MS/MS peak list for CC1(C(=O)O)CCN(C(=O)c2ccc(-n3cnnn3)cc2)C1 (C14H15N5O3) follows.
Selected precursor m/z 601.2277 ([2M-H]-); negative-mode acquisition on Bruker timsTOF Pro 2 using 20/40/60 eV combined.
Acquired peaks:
over 30%	300.1099
5 to 30%	256.1199, 228.1135, 172.0513, 160.0514, 128.0716, 117.0460
up to 5%	272.1037
Collision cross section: 233.4
